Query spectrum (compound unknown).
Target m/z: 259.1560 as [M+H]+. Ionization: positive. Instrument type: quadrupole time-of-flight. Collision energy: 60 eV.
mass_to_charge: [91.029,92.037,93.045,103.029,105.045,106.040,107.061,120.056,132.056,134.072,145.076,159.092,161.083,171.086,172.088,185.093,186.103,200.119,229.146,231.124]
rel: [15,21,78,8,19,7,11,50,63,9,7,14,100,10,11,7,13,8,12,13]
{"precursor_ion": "C14H19N4O+", "formula": "C14H18N4O", "rdbe": "8", "groups": "piperidine; pyrimidine", "smiles": "Cc1nc(N2CCC3(CCO3)CC2)c2cc[nH]c2n1"}
